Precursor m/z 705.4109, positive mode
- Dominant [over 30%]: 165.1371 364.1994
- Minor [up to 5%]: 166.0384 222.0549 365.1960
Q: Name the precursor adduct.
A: [2M+Na]+
Q: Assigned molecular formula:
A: C20H27N3O2
Q: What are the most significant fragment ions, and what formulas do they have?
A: 364.1994 C20H27N3NaO2+, 165.1371 C8H18N2Na+
Q: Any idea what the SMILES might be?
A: CN(CC1(N(C)C)CCC1)C(=O)NC(c1ccccc1)c1ccco1
Q: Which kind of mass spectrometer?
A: Bruker timsTOF Pro 2
Q: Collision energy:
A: 40 eV
Q: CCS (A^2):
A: 268.4
